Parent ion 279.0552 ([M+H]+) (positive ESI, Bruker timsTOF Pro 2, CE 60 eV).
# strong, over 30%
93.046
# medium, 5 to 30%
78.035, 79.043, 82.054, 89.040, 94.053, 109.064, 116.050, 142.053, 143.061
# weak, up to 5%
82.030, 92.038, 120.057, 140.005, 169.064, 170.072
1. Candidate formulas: C12H16Cl2O3 (+1.0 ppm), C11H10N4O3S (+2.0 ppm), C6H17Cl2N4O2P (+4.7 ppm), C13H8F2N2O3 (-8.5 ppm), C5H10ClF3N6O2 (-9.6 ppm); 51 CHNOPSFCl formulas within 10 ppm
2. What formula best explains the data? C11H10N4O3S
3. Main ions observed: 94.053 C5H6N2+, 93.046 C5H5N2+, 78.035 C5H4N+
4. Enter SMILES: NC(=O)c1ccncc1NS(=O)(=O)c1cccnc1
5. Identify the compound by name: 3-(pyridine-3-sulfonamido)pyridine-4-carboxamide
